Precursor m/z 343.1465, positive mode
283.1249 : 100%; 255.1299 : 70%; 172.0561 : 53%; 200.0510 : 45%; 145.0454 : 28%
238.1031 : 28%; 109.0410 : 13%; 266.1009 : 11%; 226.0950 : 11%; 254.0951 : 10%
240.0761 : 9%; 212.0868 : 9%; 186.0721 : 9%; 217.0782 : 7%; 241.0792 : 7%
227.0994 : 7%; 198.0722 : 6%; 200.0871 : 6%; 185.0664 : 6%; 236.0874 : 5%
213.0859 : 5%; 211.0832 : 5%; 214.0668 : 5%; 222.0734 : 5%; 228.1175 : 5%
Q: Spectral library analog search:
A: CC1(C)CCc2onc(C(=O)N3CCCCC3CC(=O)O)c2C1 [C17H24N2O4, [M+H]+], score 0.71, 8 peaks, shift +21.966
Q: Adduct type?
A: [M+H]+
Q: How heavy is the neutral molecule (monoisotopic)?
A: 342.1380
Q: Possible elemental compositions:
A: C21H23ClO2 (+1.7 ppm), C19H19FN2O3 (+3.7 ppm), C9H17F3N8O3 (+4.8 ppm), C14H19F5N2O2 (+7.5 ppm), C10H23ClN6O5 (-7.7 ppm); 64 CHNOPSFCl formulas within 10 ppm
Q: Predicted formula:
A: C19H19FN2O3
Q: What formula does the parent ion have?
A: C19H20FN2O3+
Q: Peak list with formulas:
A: 283.1249 C17H16FN2O+; 255.1299 C16H16FN2+; 172.0561 C11H7FN+
Q: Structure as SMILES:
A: COC(=O)c1cc(C(=O)NC2CCCC2c2ccc(F)cc2)ccn1
Q: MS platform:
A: Bruker timsTOF Pro 2
Q: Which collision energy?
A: 40 eV
